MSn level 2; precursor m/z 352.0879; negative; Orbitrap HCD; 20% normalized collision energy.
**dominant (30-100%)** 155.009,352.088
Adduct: [M+Cl]-
Candidate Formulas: C11H19F4N3OS (0.0 ppm), C9H16FN9OS (+0.8 ppm), C11H20ClN7S (-1.4 ppm), C16H16FN3O3 (+2.9 ppm), C16H19N3O2S (-4.1 ppm); 24 CHNOPSFCl formulas within 5 ppm
Formula: C16H19N3O2S
